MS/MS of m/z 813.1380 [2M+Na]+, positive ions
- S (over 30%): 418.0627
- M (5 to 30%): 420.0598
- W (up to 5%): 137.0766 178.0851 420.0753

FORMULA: C18H22BrNO4
RDBE: 8
SMILES: O=C(O)CCN(C(=O)C1CC1c1cccc(Br)c1)C1CCOCC1
INSTRUMENT: Bruker timsTOF Pro 2
COLLISION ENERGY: stepped 20/40/60 eV
CCS: 267.8
